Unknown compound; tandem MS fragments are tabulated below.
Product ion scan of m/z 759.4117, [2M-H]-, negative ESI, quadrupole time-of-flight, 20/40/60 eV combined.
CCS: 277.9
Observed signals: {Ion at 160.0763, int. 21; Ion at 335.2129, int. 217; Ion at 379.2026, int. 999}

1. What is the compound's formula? C23H28N2O3
2. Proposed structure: CC(C(=O)NCc1ccc(C(=O)O)cc1)N1CCCC(C)(c2ccccc2)C1
3. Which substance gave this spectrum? 4-{[2-(3-methyl-3-phenylpiperidin-1-yl)propanamido]methyl}benzoic acid
